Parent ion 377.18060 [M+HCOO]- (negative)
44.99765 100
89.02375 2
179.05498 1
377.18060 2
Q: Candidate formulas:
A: C15H23F3N4O (0.0 ppm), C16H28O7 (-3.3 ppm), C18H22F2N4 (+3.4 ppm), C8H20F4N10 (+4.6 ppm), C12H25ClN8O (-4.8 ppm); 17 CHNOPSFCl formulas within 5 ppm
Q: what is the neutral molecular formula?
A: C16H28O7
Q: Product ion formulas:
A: 44.99765 CHO2-
Q: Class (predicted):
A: Prenol lipids / Terpene glycosides
Q: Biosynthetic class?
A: Terpenoids > Monoterpenoids > Acyclic monoterpenoids
Q: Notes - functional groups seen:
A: alcohol; glycoside; prenyl
Q: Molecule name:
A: Rosiridin
Q: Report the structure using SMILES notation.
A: C(C)(C)=CCC(O)C(C)=CCOC1OC(CO)C(O)C(O)C1O
Q: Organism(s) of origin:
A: Rhodiola rosea, Rhodiola sachalinensis, among others
Q: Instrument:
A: Orbitrap ID-X
Q: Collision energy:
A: NCE 20%
